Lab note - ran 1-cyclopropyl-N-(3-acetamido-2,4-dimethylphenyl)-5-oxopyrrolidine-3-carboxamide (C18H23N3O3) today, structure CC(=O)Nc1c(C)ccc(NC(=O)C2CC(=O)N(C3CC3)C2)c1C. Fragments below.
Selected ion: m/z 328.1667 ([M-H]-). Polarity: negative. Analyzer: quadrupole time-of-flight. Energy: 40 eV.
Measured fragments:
- INTENSE: 135.093 [C8H11N2-]	159.092 [C10H11N2-]	177.103 [C10H13N2O-]	185.108 [C12H13N2-]	189.102 [C11H13N2O-]	199.087 [C12H11N2O-]	259.109 [C14H15N2O3-]
- MODERATE: 138.056 [C7H8NO2-]	150.059	161.071 [C9H9N2O-]	203.083 [C11H11N2O2-]	213.103 [C13H13N2O-]	215.083 [C12H11N2O2-]	217.096 [C12H13N2O2-]	217.101	227.118 [C14H15N2O-]	231.113 [C13H15N2O2-]	258.100	259.116	328.167 [C18H22N3O3-]
CCS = 188.5
